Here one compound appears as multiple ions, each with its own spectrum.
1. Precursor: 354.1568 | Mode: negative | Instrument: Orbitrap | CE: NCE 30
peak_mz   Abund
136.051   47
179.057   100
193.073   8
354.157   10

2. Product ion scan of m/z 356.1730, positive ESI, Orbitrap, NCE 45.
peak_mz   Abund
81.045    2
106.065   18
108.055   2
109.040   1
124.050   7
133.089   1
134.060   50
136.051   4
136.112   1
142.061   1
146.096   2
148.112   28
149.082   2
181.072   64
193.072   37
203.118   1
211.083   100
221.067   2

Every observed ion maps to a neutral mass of 355.1641 from 354.1568 as [M-H]-, 355.1657 from 356.1730 as [M+H]+.
Q: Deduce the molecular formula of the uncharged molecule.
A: C18H21N5O3
Q: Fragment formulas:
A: from the [M+H]+ precursor, 193.072 C8H9N4O2+, 181.072 C7H9N4O2+, 148.112 C10H14N+, 134.060 C8H8NO+, 106.065 C7H8N+
Q: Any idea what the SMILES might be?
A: c12ncn(CC(=O)Nc3ccc(C(C)C)cc3)c1c(=O)n(C)c(=O)n2C
